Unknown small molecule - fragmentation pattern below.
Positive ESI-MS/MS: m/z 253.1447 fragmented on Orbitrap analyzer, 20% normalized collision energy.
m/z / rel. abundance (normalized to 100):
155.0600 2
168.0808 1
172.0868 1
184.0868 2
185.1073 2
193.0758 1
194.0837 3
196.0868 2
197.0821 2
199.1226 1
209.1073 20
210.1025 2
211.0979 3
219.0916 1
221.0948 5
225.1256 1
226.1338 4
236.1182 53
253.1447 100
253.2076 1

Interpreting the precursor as [M+H]+ gives M = 253.1447 - 1.0073, i.e. 252.1374 Da.
The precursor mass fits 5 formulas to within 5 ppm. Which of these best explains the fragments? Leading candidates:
C15H16N4 -0.3 ppm, 99%
C11H21FO5 +0.5 ppm, 5%
C7H20N6O2S +2.3 ppm, 4%
C12H25FS2 -3.0 ppm, 2%
C12H17FN4O -4.8 ppm, 0%
The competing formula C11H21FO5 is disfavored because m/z 236.1182, explained by C15H16N4 as C15H14N3+, is not a subformula ion of it.
C15H16N4 was retained as the molecular formula: -0.3 ppm, RDBE 10, best fragment agreement.
Proposed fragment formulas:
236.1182 C15H14N3+, loss of ammonia (H3N)
226.1338 C14H16N3+, loss of hydrogen cyanide (CHN)
221.0948 C14H11N3+, loss of CH6N
209.1073 C14H13N2+, loss of CH4N2
Possible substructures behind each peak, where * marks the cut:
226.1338 *c1c(N2CCC(C)C2)cccc1-n1cccn1
Final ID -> CC1CCN(c2cccc(-n3cccn3)c2C#N)C1 | C15H16N4
